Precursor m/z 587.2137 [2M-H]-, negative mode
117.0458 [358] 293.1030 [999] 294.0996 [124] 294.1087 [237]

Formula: C16H14N4O2
Precursor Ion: C32H27N8O4-
Rdbe: 12
Smiles: NC(=O)Cc1ccc(NC(=O)c2n[nH]c3ccccc23)cc1
Instrument: Bruker timsTOF Pro 2
Collision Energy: 60 eV
